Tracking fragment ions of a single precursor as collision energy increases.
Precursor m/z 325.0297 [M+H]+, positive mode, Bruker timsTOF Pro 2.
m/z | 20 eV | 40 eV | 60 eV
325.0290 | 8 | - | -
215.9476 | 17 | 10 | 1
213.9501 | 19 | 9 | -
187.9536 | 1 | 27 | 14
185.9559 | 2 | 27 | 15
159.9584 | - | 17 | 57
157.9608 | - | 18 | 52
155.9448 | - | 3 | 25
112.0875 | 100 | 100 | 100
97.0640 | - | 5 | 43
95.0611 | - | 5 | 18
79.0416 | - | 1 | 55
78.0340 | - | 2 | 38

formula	C12H13BrN4O2
smiles	Cc1cc(NC(=O)Cn2cc(Br)ccc2=O)n(C)n1
